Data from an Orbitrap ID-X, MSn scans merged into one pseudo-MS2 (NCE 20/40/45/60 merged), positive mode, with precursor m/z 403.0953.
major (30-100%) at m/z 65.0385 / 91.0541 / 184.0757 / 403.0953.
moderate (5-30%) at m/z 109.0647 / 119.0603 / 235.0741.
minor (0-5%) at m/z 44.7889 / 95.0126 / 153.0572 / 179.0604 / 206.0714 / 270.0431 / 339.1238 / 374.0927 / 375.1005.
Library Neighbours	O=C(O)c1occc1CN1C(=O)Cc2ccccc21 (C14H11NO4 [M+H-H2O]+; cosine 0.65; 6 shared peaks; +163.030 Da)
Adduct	[M+H]+
Formula	C22H15ClN4O2
Precursor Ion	C22H16ClN4O2+
Fragments	375.1005 C21H16ClN4O+; 339.1238 C21H15N4O+; 91.0541 C7H7+
Smiles	Cc1cccc(-n2c(-c3ccco3)nc3c(cnn3-c3ccccc3Cl)c2=O)c1
